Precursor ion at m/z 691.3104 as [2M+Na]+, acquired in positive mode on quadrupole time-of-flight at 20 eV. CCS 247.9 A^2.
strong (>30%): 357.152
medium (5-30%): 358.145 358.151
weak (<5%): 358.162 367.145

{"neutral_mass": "334.1617", "formula": "C14H21F3N4O2", "precursor_ion": "C28H42F6N8NaO4+", "rdbe": "5"}
